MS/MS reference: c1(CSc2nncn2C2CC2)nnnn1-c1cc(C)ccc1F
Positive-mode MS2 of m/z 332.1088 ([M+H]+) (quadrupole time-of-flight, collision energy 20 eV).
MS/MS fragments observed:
s (30-100%): 163.0675. m (5-30%): 142.0441; 154.0442. w (0-5%): 136.0564; 332.1098.
Collision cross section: 176.4
